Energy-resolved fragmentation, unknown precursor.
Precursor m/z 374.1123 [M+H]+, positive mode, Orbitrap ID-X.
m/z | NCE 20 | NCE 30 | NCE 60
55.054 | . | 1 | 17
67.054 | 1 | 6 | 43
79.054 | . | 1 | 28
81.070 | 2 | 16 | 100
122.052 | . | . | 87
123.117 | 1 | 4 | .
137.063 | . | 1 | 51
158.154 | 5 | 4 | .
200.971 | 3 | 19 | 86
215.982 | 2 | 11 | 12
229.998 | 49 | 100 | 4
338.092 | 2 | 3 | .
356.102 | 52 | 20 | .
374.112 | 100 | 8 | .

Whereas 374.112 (C17H26BrFNO2+) is the most intense fragment under gentle conditions, 81.070 (C6H9+) prevails under harsh ones.
Peak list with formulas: 356.102 C17H24BrFNO+; 229.998 C9H10BrFN+; 215.982 C8H8BrFN+; 200.971 C8H7BrF+; 137.063 C8H8FN+; 122.052 C8H7F+; 81.070 C6H9+; 79.054 C6H7+
Anyone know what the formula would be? C17H25BrFNO2
SMILES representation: OCC(CNCC(O)c1ccc(F)c(Br)c1)CC1CCCC1
